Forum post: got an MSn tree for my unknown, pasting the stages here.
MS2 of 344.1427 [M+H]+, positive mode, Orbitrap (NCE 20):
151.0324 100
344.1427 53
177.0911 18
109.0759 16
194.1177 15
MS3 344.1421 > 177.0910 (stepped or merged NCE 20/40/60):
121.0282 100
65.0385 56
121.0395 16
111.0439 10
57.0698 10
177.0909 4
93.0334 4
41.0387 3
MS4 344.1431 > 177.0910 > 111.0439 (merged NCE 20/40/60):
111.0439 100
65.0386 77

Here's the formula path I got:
C18H22N3O2S+ -(C7H9N3S)-> C11H13O2+
1. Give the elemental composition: C18H21N3O2S
2. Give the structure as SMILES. c1ccncc1CNC(=S)NC(=O)c1ccc(OCC(C)C)cc1
